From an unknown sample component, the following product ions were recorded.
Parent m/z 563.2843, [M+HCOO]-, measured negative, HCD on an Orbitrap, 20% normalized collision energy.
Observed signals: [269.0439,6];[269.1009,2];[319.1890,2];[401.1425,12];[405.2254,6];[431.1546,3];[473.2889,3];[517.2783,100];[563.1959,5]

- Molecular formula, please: C29H42O8
- Predicted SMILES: C12CC(O)C(O)CC1(C)C1CCC3(C)C(C(C)(O)C(=O)CC4C(C)OC(=O)C4C)CCC3(O)C1=CC2=O
